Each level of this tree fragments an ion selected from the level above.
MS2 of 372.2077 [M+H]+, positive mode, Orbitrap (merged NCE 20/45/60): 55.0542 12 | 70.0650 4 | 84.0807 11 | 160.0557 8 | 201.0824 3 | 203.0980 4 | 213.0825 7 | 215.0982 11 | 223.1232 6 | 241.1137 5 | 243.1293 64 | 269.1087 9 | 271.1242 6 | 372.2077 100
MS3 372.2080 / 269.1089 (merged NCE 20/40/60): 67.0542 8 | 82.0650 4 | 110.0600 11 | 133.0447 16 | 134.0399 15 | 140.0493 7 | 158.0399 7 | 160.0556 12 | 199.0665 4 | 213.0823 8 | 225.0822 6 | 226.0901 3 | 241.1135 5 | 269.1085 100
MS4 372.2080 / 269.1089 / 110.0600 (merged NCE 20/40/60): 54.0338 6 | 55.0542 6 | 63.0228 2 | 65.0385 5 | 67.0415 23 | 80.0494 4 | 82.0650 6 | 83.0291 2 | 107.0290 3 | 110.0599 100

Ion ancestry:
C21H27FN3O2+, minus C5H13NO gives C16H14FN2O+, minus C10H6FN gives C6H8NO+
Question: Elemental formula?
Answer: C21H26FN3O2
Question: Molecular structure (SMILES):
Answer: COCc1cc(N2CCCC(C(=O)NCC3CC3)C2)c2cc(F)ccc2n1
